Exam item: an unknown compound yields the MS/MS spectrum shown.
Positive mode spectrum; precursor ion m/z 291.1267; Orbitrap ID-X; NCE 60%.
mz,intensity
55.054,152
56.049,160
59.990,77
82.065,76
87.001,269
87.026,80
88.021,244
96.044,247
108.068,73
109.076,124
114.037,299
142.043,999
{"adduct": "[M+H]+", "formula": "C14H18N4OS", "groups": "aniline nitrogen, pyridine, piperidine", "smiles": "c1ccc(OC2CCN(c3nc(CC)ns3)CC2)nc1"}
